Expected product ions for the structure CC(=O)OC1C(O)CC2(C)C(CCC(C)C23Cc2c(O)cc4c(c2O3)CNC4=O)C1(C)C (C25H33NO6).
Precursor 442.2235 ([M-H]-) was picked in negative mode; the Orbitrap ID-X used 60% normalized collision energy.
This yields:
59.0135 [8][C2H3O2-] 148.0404 [20][C8H6NO2-] 163.0274 [6][C8H5NO3-] 176.0351 [31][C9H6NO3-] 177.0430 [100][C9H7NO3-] 192.0305 [4] 209.0324 [9] 382.2018 [36][C23H28NO4-]
